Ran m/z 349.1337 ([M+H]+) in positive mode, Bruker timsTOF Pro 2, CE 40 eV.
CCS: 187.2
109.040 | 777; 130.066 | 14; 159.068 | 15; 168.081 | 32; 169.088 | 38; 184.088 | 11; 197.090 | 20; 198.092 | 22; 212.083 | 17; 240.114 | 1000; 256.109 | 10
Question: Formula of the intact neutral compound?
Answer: C16H20N4O3S
Question: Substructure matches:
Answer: amide; sulfonamide; benzene ring; pyrazole
Question: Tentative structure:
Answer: CN(C)S(=O)(=O)c1ccc2c(c1)CCCN2C(=O)c1ccnn1C
Question: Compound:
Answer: N,N-dimethyl-1-(1-methyl-1H-pyrazole-5-carbonyl)-1,2,3,4-tetrahydroquinoline-6-sulfonamide
